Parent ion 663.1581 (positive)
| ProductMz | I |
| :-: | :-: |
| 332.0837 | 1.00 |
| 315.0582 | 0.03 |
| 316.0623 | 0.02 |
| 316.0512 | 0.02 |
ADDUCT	[2M+H]+
NEUTRAL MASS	331.0757
FORMULA	C13H18ClN3O3S
SMILES	Cc1cc(Cl)ccc1S(=O)(=O)NCC1CCN(C(N)=O)C1
NAME	3-[(4-chloro-2-methylbenzenesulfonamido)methyl]pyrrolidine-1-carboxamide
INSTRUMENT	Bruker timsTOF Pro 2
COLLISION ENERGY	20 eV
CCS	243.8
